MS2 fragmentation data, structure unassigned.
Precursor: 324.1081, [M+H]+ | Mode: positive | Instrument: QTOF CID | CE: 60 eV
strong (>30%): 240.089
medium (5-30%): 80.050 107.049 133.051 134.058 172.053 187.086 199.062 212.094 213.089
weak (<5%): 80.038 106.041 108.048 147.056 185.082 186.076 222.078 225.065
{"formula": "C14H12F3N5O", "smiles": "n1cn(C)c2ncnc(Nc3cccc(OCC(F)(F)F)c3)c12"}
